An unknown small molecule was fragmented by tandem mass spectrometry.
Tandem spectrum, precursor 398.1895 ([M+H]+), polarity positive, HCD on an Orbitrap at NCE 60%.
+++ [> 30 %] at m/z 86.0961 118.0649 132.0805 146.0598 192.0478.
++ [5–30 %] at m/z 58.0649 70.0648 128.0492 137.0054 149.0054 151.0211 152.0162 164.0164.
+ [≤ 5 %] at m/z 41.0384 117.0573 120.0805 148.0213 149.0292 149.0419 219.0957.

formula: C22H27N3O2S
groups: amide; secondary amine; thioether; benzene ring
smiles: CCNC(C)CNC(=O)c1ccccc1SCC(=O)N1CCc2ccccc21
